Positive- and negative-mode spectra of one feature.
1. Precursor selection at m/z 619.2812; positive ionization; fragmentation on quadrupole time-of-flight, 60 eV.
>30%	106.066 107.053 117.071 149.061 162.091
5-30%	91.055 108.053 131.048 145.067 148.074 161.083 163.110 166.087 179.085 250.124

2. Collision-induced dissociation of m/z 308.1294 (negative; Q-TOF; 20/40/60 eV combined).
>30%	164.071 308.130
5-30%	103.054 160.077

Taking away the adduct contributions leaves 309.1370 from 619.2812 as [2M+H]+, 309.1367 from 308.1294 as [M-H]-.
{"formula": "C19H19NO3", "fragments": "from the [2M+H]+ precursor, 166.087 C9H12NO2+, 162.091 C10H12NO+, 149.061 C9H9O2+, 117.071 C9H9+, 106.066 C7H8N+", "smiles": "C(CC(=O)O)(NC(=O)C1CCc2ccccc21)c1ccccc1"}
